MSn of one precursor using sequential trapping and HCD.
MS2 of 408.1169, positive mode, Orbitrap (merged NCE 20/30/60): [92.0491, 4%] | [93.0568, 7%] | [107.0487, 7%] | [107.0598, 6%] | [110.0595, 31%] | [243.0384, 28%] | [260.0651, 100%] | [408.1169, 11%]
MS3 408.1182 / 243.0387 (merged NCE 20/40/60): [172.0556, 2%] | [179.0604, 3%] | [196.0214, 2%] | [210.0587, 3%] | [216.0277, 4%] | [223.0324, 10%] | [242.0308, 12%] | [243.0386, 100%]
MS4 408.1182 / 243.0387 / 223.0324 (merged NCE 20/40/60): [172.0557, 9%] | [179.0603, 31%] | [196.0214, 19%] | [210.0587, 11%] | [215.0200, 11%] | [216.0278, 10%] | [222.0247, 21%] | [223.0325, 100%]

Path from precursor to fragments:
C22H19FN3O2S+, minus C9H11NO2 gives C13H8FN2S+, minus FH gives C13H7N2S+
ADDUCT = [M+H]+
FORMULA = C22H18FN3O2S
SMILES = O=C(CCOc1ccccc1)N(Cc1ccccn1)c1nc2c(F)cccc2s1
